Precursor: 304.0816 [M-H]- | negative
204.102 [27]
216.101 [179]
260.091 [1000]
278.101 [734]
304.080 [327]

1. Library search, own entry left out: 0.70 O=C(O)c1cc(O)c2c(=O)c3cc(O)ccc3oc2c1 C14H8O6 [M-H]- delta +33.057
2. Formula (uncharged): C15H15NO6
3. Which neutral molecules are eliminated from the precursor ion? CO2 (carbon dioxide) to 260.091
4. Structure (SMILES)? CC(C)CC(C(=O)O)N1C(=O)c2ccc(C(=O)O)cc2C1=O
5. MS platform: Orbitrap ID-X
6. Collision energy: NCE 15
